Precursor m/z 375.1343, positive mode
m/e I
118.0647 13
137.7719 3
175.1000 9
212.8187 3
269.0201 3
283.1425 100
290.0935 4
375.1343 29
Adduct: [M+Na]+
Neutral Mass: 352.1457
Candidate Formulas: C12H25ClN6O2S (+0.7 ppm), C17H24N2O4S (-1.7 ppm), C8H20F4N8OS (+9.6 ppm); 70 CHNOPSFCl formulas within 10 ppm
Formula: C17H24N2O4S
Smiles: CCOc1ccc(C2CCCN2C(=O)CN2CCCS2(=O)=O)cc1
Name: 2-{2-[2-(4-ethoxyphenyl)pyrrolidin-1-yl]-2-oxoethyl}-1lambda6,2-thiazolidine-1,1-dione
Instrument: Bruker timsTOF Pro 2
Collision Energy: 40 eV
Ccs: 191.7
